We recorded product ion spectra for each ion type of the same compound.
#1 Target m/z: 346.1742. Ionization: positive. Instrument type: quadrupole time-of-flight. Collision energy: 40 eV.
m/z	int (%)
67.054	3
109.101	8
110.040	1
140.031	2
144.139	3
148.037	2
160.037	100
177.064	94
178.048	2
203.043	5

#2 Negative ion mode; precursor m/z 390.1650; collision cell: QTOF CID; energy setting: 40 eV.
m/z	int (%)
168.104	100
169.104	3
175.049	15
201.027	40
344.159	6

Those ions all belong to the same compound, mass 345.1669 from 346.1742 as [M+H]+, 345.1668 from 390.1650 as [M+HCOO]-.
Assigned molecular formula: C16H22F3N3O2. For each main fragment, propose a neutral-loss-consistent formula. from the [M+HCOO]- precursor, 344.159 C16H21F3N3O2-, 175.049 C7H6F3N2-, 168.104 C9H14NO2-. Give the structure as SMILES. O=C(NCc1cccc(C(F)(F)F)n1)NC(CO)C1CCCCC1.
